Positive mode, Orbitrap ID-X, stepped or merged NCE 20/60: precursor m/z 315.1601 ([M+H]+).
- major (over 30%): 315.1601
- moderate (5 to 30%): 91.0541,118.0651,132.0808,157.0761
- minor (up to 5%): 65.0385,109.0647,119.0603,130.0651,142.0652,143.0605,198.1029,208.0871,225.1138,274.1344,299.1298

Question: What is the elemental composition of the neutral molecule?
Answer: C20H18N4
Question: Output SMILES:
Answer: Cc1ccc(-c2nnc(C)c3nn(-c4ccc(C)cc4)cc23)cc1
